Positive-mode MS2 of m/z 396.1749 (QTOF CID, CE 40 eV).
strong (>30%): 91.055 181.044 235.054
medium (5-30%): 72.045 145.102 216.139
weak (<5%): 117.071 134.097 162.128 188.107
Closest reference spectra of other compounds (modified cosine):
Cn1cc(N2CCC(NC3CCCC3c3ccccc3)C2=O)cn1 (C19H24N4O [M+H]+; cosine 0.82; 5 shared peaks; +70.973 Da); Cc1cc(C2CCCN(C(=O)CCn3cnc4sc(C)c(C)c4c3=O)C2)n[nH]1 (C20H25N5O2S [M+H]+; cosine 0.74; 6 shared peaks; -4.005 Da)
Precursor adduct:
[M+H]+
Possible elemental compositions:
C17H28F3N3S2 (-0.1 ppm), C10H28F2N7O3PS (-1.0 ppm), C14H29F3NO6P (-2.1 ppm), C22H25N3O2S (+2.2 ppm); 98 CHNOPSFCl formulas within 10 ppm
Proposed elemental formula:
C22H25N3O2S
Q: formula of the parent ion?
C22H26N3O2S+
Fragment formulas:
216.139 C14H18NO+, 181.044 C8H9N2OS+, 145.102 C11H13+, 91.055 C7H7+, 72.045 C3H6NO+
Tentative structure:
Cc1sc2ncn(CCC(=O)NCC3(c4ccccc4)CCC3)c(=O)c2c1C
